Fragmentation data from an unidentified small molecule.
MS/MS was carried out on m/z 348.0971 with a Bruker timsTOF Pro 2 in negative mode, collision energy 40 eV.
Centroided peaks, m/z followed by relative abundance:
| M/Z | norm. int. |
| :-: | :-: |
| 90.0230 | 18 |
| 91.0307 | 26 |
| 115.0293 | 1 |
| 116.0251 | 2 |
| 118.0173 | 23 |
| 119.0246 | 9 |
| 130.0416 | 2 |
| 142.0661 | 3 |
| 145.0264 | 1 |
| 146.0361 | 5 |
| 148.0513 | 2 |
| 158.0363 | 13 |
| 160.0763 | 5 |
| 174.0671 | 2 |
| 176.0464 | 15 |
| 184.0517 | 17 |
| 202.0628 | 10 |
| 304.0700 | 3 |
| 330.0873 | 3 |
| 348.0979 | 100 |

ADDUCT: [M-H]-
PRECURSOR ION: C17H13F3N3O2-
FORMULA: C17H14F3N3O2
NAME: 4-{4-hydroxy-2-[2-(trifluoromethyl)phenyl]pyrrolidine-1-carbonyl}-1H-pyrrole-2-carbonitrile
SMILES: N#Cc1cc(C(=O)N2CC(O)CC2c2ccccc2C(F)(F)F)c[nH]1
